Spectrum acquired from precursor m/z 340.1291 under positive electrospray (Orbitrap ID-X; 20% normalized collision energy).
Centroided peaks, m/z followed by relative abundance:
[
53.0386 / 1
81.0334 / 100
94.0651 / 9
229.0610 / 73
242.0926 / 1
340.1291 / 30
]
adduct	[M+H]+
formula	C18H17N3O4
smiles	Cc1c(C(=O)O)cnn1-c1ccc(C(=O)N(C)Cc2ccoc2)cc1
